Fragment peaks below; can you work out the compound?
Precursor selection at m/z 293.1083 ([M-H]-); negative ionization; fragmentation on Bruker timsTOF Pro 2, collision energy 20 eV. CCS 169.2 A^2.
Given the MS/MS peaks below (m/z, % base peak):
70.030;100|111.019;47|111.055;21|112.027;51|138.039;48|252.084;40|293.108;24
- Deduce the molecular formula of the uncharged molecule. C13H18N4O2S
- Detected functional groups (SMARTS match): urea, thiazole
- What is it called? 3-(3,5-dimethyl-1,2-oxazol-4-yl)-1-[2-(1,3-thiazol-2-yl)butan-2-yl]urea
- Structure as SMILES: CCC(C)(NC(=O)Nc1c(C)noc1C)c1nccs1
